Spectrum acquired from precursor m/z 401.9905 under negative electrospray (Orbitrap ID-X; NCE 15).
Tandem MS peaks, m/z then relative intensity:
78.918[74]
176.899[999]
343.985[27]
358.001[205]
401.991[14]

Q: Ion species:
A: [M-H]-
Q: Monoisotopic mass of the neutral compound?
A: 402.9990
Q: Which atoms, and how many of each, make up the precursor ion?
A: C17H13BrN3O2S-
Q: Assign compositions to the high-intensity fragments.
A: 358.001 C16H13BrN3S-, 78.918 Br-
Q: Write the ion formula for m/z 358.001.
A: C16H13BrN3S-
Q: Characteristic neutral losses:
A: CO2 (carbon dioxide) to 358.001
Q: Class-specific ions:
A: 78.918 = bromide
Q: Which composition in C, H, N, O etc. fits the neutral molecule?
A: C17H14BrN3O2S
Q: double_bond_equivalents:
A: 12
Q: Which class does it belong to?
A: Azoles / Triazoles
Q: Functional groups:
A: carboxylic acid, thioether, benzene ring, aryl bromide
Q: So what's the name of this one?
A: Lesinurad
Q: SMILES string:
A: O=C(O)CSc1nnc(Br)n1-c1ccc(C2CC2)c2ccccc12
